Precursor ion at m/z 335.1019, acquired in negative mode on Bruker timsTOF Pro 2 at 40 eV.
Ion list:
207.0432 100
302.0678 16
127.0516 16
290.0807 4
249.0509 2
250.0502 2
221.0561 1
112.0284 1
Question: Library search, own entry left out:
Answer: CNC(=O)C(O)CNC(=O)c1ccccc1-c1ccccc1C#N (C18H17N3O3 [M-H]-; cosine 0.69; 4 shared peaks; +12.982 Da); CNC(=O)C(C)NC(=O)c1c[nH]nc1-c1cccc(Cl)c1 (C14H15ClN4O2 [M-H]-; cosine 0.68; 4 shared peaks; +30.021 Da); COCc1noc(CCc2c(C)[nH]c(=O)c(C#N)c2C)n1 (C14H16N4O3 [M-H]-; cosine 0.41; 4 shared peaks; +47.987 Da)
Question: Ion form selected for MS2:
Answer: [M-H]-
Question: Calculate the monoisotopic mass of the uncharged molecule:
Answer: 336.1086
Question: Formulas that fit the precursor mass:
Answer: C10H15F3N8S (-0.2 ppm), C17H15F3N2O2 (+1.8 ppm), C19H22ClFS (-6.8 ppm); 81 CHNOPSFCl formulas within 10 ppm
Question: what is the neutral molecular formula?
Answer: C17H15F3N2O2
Question: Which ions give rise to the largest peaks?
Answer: 302.0678 C16H9F3N2O-; 290.0807 C16H11F3NO-; 207.0432 C12H6F3-; 127.0516 C5H7N2O2-
Question: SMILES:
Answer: Fc1c(F)cc(-c2ccc(C(=O)NC(C)(C)C(N)=O)cc2)cc1F
